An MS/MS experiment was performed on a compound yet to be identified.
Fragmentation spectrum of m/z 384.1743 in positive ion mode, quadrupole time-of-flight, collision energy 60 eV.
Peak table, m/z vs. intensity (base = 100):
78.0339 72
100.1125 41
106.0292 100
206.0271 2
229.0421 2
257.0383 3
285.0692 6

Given [M+H]+, one obtains M = 384.1743 - 1.0073 = 383.1670 Da.
Taking C21H25N3O2S from the 80 candidates at 10 ppm (+0.7 ppm error, RDBE 11).
Fragment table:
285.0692 C15H13N2O2S+, loss of C6H13N
106.0292 C6H4NO+, loss of C15H22N2OS
100.1125 C6H14N+, loss of C15H12N2O2S
78.0339 C5H4N+, loss of C16H22N2O2S
Output: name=N-[3-(3-ethylpyrrolidine-1-carbonyl)-4,5,6,7-tetrahydro-1-benzothiophen-2-yl]pyridine-3-carboxamide; formula=C21H25N3O2S; smiles=CCC1CCN(C(=O)c2c(NC(=O)c3cccnc3)sc3c2CCCC3)C1
